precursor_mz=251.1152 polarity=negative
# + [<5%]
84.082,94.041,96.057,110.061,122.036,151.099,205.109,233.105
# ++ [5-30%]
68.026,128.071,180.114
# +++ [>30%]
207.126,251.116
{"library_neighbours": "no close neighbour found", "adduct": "[M-H]-", "formula": "C11H16N4O3", "fragments": "207.126 C10H15N4O-; 180.114 C9H14N3O-; 128.071 C6H10NO2-", "smiles": "CC(C(=O)N1CCCCC1C(=O)O)n1cncn1", "name": "1-[2-(1H-1,2,4-triazol-1-yl)propanoyl]piperidine-2-carboxylic acid", "instrument": "Bruker timsTOF Pro 2", "collision_energy": "20 eV", "ccs": "156.7"}
